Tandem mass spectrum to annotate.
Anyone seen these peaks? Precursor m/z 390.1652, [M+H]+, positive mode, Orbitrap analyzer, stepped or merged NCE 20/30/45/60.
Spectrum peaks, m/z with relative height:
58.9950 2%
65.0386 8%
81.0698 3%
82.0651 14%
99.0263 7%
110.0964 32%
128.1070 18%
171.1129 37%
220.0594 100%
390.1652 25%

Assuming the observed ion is [M+H]+, M is 390.1652 - 1.0073 = 389.1579 Da.
Taking C20H24FN3O2S from the 51 candidates at 5 ppm (+1.5 ppm error, RDBE 10).
What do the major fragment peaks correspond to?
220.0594 C12H11FNS+, loss of C8H14N2O2
171.1129 C8H15N2O2+, loss of C12H10FNS
128.1070 C7H14NO+, loss of C13H11FN2OS
110.0964 C7H12N+, loss of C13H13FN2O2S
82.0651 C5H8N+, loss of C15H17FN2O2S
81.0698 C6H9+, loss of C14H16FN3O2S
65.0386 C5H5+, loss of C15H20FN3O2S
Annotated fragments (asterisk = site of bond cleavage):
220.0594 *C(C)(C)c1csc(-c2ccc(F)cc2)n1
171.1129 *NC(=O)OC1CN2CCC1CC2
128.1070 *OC1CN2CCC1CC2
110.0964 *C1CN2CCC1CC2
Confirmed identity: Ibiglustat, C20H24FN3O2S, CC(C)(NC(=O)OC1CN2CCC1CC2)c1csc(-c2ccc(F)cc2)n1
